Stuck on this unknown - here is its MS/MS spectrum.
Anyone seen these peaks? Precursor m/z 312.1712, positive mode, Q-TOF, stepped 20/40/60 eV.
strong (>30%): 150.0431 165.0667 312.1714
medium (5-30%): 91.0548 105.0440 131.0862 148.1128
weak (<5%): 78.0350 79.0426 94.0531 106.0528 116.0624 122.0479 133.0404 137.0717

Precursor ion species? [M+H]+
exact_mass_neutral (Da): 311.1634
Precursor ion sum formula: C18H22N3O2+
Which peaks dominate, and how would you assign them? 165.0667 C8H9N2O2+; 150.0431 C7H6N2O2+; 131.0862 C10H11+
What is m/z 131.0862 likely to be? C10H11+
Determine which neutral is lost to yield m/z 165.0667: C10H13N
Characteristic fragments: 91.0548 = benzyl/tropylium
Give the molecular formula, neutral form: C18H21N3O2
Double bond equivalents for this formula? 10
Which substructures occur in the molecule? methoxy, urea, benzene ring, pyridine, pyrrolidine
What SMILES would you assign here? COc1ncc(C)cc1NC(=O)N1CCCC1c1ccccc1
